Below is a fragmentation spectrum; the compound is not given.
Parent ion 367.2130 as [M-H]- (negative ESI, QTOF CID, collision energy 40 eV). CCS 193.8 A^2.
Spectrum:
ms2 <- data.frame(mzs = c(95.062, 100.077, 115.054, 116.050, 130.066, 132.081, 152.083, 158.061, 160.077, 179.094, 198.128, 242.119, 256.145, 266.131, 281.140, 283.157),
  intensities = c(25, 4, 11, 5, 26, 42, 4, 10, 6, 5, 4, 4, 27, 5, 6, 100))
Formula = C21H28N4O2
Smiles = Cc1cc(CNC(=O)C2Cc3ccccc3CN2C(=O)CC(C)C)n(C)n1
